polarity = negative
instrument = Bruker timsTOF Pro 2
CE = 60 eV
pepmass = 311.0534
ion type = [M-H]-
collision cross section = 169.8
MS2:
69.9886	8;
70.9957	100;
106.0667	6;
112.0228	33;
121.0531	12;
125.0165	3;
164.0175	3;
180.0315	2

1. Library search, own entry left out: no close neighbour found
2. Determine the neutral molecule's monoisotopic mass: 312.0602
3. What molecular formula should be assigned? C13H16N2O3S2
4. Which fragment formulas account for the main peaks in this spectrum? 121.0531 C7H7NO-; 112.0228 C5H6NS-; 106.0667 C7H8N-
5. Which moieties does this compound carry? methoxy; aniline nitrogen; sulfonamide; benzene ring; thiazole
6. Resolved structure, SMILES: c1cc(NS(=O)(=O)c2sc(C)nc2C)c(OC)cc1C
